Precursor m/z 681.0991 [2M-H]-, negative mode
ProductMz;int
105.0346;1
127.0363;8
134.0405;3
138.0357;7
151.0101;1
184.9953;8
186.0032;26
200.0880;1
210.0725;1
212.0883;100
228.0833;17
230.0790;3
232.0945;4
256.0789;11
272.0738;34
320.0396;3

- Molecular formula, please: C15H13F2NO4S
- Write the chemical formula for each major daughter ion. 186.0032 C7H5FNO2S-, 127.0363 C7H5F2-
- Propose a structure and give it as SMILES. O=C(O)c1cccc(CNS(=O)(=O)Cc2c(F)cccc2F)c1
- Which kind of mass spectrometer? Bruker timsTOF Pro 2
- CE: 60 eV
- CCS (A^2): 231.7
